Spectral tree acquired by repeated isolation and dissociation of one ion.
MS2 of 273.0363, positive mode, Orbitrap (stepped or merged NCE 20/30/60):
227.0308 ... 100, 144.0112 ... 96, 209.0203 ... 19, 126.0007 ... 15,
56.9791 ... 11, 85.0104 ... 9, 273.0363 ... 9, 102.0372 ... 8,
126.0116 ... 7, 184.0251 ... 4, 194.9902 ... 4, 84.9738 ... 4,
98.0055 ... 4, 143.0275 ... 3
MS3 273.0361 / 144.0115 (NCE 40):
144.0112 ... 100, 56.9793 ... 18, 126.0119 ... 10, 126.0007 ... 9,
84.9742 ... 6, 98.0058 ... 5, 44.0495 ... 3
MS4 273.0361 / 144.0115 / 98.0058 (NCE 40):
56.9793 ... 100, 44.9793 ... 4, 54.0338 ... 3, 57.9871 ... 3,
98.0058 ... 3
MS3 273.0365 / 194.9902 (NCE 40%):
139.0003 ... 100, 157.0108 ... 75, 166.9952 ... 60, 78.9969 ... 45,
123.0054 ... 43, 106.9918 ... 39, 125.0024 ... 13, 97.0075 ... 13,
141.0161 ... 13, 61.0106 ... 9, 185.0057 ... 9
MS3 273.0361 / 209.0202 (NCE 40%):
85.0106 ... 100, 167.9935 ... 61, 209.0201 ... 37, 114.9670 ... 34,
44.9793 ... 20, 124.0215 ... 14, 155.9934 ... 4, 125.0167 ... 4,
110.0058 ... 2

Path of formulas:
C10H13N2O3S2+, minus C5H7NOS gives C5H6NO2S+, minus CH2O2 gives C4H4NS+
C10H13N2O3S2+, minus CH4O3 gives C9H9N2S2+
What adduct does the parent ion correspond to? [M+H]+. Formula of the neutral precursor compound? C10H12N2O3S2. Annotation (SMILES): Cc1nc(C(=O)NC2(C(=O)O)CCSC2)cs1.
